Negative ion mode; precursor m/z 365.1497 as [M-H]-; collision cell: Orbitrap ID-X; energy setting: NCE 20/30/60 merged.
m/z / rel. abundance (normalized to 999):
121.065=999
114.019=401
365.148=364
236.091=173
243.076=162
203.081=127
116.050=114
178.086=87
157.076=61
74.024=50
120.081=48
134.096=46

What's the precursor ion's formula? C21H21N2O4-. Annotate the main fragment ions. 236.091 C12H14NO4-, 121.065 C8H9O-, 114.019 C4H4NO3-. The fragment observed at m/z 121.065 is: C8H9O-. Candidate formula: C21H22N2O4. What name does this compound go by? 2-[2-(2,5-dimethylphenoxy)acetamido]-3-(1H-indol-3-yl)propanoicacid. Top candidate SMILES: Cc1ccc(C)c(OCC(=O)NC(Cc2c[nH]c3ccccc23)C(=O)O)c1.
